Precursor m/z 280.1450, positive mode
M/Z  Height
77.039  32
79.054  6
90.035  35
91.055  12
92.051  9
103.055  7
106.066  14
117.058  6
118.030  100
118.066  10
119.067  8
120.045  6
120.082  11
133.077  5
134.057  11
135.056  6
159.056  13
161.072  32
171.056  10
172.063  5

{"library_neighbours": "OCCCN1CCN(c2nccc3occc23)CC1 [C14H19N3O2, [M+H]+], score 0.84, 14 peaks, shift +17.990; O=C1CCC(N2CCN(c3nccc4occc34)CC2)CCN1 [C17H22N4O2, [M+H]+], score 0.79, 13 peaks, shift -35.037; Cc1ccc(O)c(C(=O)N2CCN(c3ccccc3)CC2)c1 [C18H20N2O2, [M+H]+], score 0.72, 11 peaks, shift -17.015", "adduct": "[M+H]+", "candidate_formulas": "C17H17N3O (+2.0 ppm), C9H21N5O3S (+4.3 ppm), C12H17F4N3 (+6.7 ppm), C13H23ClFNO2 (-8.6 ppm); 15 CHNOPSFCl formulas within 10 ppm", "formula": "C17H17N3O", "fragments": "118.030 C7H4NO+, 90.035 C6H4N+, 77.039 C6H5+", "diagnostic_ions": "77.039 = phenyl", "rdbe": "11", "smiles": "c1ccc(N2CCN(c3nccc4occc34)CC2)cc1", "instrument": "Bruker timsTOF Pro 2", "collision_energy": "60 eV", "ccs": "166.0"}
